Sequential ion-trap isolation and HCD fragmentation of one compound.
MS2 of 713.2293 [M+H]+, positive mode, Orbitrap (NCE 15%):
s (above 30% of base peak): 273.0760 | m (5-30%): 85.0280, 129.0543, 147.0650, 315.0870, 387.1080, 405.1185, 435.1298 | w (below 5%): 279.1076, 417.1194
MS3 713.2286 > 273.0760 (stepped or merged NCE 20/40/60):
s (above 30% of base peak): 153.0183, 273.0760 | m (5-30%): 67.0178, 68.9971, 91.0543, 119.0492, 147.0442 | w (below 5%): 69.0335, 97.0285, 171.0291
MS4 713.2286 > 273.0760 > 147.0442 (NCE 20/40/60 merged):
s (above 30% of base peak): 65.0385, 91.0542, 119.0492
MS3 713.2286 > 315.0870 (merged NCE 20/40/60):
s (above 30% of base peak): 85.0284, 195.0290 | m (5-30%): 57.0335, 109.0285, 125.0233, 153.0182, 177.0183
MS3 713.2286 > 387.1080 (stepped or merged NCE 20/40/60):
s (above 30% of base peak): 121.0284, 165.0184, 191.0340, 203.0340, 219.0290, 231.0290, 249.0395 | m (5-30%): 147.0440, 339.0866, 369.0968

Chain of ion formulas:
C32H41O18+ -(C17H28O13)-> C15H13O5+ -(C6H6O3)-> C9H7O2+
C32H41O18+ -(C15H26O12)-> C17H15O6+
C32H41O18+ -(C12H22O10)-> C20H19O8+
FORMULA	C32H40O18
CLASS	Flavonoids / Flavonoid glycosides
NP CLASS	Shikimates and Phenylpropanoids / Flavonoids
NAME	Theaflavanoside II
SMILES	CC1OC(OC2C(Oc3cc(O)c4c(c3)OC(c3ccc(O)cc3)CC4=O)OC(COC3OCC(O)C(O)C3O)C(O)C2O)C(O)C(O)C1O
